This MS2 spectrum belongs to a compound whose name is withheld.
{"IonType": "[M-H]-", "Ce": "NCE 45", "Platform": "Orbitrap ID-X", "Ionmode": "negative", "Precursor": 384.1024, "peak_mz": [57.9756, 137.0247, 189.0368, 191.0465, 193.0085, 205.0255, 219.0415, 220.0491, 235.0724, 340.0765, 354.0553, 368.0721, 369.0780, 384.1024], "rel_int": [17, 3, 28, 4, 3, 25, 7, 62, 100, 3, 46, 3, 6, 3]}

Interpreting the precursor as [M-H]- gives M = 384.1024 + 1.0073, i.e. 385.1097 Da.
Filtering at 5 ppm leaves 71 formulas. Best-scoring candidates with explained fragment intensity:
C19H19N3O4S +0.1 ppm, 100%
C11H21ClFN7O3S -0.6 ppm, 99%
C17H21F2N3OS2 +0.7 ppm, 99%
Fragment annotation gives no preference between C19H19N3O4S and C17H21F2N3OS2; C19H19N3O4S is the formula (+0.1 ppm, RDBE 12).
Peak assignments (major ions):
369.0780 C18H15N3O4S-, loss of a methyl radical (CH3)
368.0721 C18H14N3O4S-, loss of CH4
354.0553 C17H12N3O4S-, loss of C2H6
340.0765 C17H14N3O3S-, loss of C2H4O
Confirmed: s1c(Cc2ccccc2)nnc1NC(=O)c1cc(OC)c(OC)c(OC)c1 (C19H19N3O4S).
